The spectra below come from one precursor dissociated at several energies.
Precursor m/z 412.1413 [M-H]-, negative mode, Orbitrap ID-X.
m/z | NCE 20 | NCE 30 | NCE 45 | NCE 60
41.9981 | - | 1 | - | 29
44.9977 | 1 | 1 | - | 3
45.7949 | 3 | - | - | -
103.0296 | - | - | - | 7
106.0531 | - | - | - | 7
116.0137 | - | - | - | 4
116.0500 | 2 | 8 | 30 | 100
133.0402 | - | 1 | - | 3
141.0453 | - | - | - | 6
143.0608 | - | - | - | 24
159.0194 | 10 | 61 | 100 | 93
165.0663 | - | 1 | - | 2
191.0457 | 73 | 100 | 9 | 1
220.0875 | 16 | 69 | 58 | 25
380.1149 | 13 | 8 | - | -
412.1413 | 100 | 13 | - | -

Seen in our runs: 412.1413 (C23H18N5O3-) tops the low-energy scan, 116.0500 (C8H6N-) tops the high-energy scan.
- Main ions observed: 380.1149 C22H14N5O2-, 220.0875 C14H10N3-, 191.0457 C9H7N2O3-, 159.0194 C8H3N2O2-, 143.0608 C9H7N2-, 116.0500 C8H6N-, 41.9981 CNO-
- Elemental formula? C23H19N5O3
- Inferred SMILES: COC(=O)Nc1ccc(NC(=O)c2cn(-c3ccccc3)nc2-c2cccnc2)cc1
